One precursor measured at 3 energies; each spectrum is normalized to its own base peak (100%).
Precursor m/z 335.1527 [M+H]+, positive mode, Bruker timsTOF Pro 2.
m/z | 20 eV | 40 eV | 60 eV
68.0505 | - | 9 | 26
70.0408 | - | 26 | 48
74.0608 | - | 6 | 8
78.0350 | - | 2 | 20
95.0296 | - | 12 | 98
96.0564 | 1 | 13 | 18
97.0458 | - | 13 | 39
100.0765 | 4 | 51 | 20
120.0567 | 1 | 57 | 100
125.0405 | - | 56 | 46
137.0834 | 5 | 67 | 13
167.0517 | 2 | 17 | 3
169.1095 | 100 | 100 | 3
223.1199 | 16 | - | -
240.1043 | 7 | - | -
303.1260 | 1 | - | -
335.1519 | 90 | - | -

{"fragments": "167.0517 C9H8FO2+; 125.0405 C7H6FO+; 100.0765 C5H10NO+; 97.0458 C6H6F+; 95.0296 C6H4F+; 70.0408 C2H4N3+; 68.0505 C4H6N+", "formula": "C16H19FN4O3", "smiles": "C(COc1ccc(F)cc1)C(=O)N1CC(OC)CC1c1ncn[nH]1"}
